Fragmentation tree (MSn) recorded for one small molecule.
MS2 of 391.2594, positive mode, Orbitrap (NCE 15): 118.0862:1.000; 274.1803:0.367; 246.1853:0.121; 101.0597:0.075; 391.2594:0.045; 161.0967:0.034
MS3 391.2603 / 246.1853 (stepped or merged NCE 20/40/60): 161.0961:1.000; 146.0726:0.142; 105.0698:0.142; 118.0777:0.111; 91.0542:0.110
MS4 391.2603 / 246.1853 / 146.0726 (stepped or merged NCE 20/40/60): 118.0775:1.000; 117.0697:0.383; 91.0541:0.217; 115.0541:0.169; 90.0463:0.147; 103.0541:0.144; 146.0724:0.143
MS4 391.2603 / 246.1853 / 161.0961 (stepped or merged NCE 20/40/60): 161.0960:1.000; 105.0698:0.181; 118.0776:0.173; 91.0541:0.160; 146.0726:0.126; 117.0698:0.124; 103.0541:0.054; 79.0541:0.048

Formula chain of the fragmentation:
C22H35N2O4+, minus C6H11NO3 gives C16H24NO+, minus C6H14N gives C10H10O+
C22H35N2O4+, minus C6H11NO3 gives C16H24NO+, minus C5H11N gives C11H13O+
{"adduct": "[M+H]+", "formula": "C22H34N2O4", "smiles": "CC(C)(C)c1ccc(C(=O)NC(CC(C)C)C(=O)NCCCC(=O)OC)cc1"}
